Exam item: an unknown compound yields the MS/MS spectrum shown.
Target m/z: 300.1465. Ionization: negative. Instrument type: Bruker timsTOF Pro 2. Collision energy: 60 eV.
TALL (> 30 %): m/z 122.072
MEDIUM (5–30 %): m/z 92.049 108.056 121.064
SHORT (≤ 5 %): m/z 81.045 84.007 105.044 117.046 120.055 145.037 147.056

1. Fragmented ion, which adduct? [M-H]-
2. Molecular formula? C15H19N5O2
3. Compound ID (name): 4-methyl-N-{[(2R,5S)-5-(3-methyl-1H-1,2,4-triazol-5-yl)oxolan-2-yl]methyl}pyridine-3-carboxamide
4. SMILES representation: N(CC1CCC(c2nc(C)n[nH]2)O1)C(=O)c1cnccc1C
